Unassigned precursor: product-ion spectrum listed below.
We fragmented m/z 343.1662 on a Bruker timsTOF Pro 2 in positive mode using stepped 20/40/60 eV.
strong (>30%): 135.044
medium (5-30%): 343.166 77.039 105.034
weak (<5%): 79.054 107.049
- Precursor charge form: [M+H]+
- Which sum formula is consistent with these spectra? C19H22N2O4
- Connectivity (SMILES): c1ccc(OCC)cc1CNC(=O)N(C)Cc1ccc2c(c1)OCO2
